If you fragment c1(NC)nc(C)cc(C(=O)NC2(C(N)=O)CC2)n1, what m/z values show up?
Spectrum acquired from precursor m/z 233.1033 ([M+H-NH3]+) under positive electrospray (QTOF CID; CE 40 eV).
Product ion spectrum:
95.061,"999"
122.072,"824"
81.046,"324"
78.035,"124"
105.046,"85"
149.072,"83"
146.073,"82"
205.110,"81"
